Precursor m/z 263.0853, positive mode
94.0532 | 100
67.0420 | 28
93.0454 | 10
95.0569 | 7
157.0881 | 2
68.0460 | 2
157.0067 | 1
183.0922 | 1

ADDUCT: [M+H]+
FORMULA: C13H14N2O2S
FRAGMENTS: 94.0532 C5H6N2+; 93.0454 C5H5N2+
NAME: 2,4-dimethyl-N-(pyridin-3-yl)benzene-1-sulfonamide
SMILES: Cc1ccc(S(=O)(=O)Nc2cccnc2)c(C)c1
INSTRUMENT: Bruker timsTOF Pro 2
COLLISION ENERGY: 40 eV
CCS: 161.8
